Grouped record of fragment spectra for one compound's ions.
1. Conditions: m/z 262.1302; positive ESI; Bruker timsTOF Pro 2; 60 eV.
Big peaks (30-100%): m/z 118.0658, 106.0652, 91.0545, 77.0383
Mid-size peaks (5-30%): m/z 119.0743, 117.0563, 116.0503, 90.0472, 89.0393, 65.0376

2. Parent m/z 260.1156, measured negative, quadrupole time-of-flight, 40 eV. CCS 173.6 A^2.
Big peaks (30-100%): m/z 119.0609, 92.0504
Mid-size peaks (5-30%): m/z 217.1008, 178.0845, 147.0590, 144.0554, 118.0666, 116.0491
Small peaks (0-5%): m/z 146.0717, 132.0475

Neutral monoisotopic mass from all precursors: 261.1229 from 262.1302 as [M+H]+; 261.1229 from 260.1156 as [M-H]-.
formula	C12H15N5O2
fragments	from the [M-H]- precursor, 132.0475 C8H6NO-; 118.0666 C8H8N-; 92.0504 C6H6N-
name	2-ethoxy-N-{4-[(1H-1,2,3,4-tetrazol-5-yl)methyl]phenyl}acetamide
smiles	n1nn[nH]c1Cc1ccc(NC(=O)COCC)cc1
